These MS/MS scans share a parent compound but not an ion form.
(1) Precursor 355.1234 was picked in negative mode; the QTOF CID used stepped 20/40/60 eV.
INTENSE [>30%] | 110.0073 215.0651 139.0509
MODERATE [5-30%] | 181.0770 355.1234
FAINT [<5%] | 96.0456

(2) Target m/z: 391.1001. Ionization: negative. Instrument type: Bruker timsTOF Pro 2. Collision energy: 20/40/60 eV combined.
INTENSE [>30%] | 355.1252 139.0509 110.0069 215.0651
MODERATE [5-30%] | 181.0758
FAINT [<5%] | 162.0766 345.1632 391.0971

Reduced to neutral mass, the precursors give 356.1307 from 355.1234 as [M-H]-, 356.1307 from 391.1001 as [M+Cl]-.
1. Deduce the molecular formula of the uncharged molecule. C18H20N4O2S
2. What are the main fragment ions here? from the [M-H]- precursor, 215.0651 C12H11N2S-; 181.0770 C12H9N2-; 139.0509 C6H7N2O2-; 110.0073 C5H4NS-
3. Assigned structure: NC(=O)C1(NCC(=O)Nc2cccc(CSc3ccccn3)c2)CC1
